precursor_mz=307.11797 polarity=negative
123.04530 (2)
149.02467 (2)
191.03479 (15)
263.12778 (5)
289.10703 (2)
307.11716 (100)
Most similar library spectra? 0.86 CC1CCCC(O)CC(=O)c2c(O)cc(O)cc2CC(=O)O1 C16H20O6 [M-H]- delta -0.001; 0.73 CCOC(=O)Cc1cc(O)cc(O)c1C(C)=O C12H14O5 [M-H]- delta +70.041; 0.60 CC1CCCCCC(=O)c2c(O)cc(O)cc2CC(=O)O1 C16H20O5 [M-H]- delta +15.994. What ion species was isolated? [M-H]-. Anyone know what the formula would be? C16H20O6. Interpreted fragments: 263.12778 C15H19O4-. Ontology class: Phenylpropanoids and polyketides > Macrolides and analogues. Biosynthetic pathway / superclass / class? Polyketides / Macrolides / Zearalenones. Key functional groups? lactone, ketone, phenol, alcohol, benzene ring. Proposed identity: (3S,7S)-7-hydroxyresorcylide. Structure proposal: CC1CCCC(O)CC(=O)Cc2cc(O)cc(O)c2C(=O)O1. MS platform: Orbitrap ID-X. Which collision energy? NCE 20%.
